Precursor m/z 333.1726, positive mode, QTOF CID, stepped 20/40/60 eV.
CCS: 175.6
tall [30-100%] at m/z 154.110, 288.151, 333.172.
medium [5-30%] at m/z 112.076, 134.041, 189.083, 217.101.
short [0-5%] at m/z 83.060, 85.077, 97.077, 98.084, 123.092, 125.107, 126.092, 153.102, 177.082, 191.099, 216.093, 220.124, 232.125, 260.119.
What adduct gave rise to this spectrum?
[M+H]+
Mass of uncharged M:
332.1649
Best-matching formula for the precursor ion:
C17H22FN4O2+
What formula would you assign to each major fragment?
288.151 C16H19FN3O+, 189.083 C11H10FN2+, 154.110 C8H14N2O+, 134.041 C8H5FN+, 112.076 C6H10NO+
The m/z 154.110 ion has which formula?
C8H14N2O+
Which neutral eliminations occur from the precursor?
CH3NO (formamide (or NH3 + CO)) to 288.151
Neutral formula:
C17H21FN4O2
What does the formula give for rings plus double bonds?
9
Which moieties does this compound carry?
amide; tertiary amine; nitrile; benzene ring; piperazine; aryl fluoride
Structure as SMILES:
N#Cc1cccc(CN2CCN(C3(C(N)=O)CCOC3)CC2)c1F
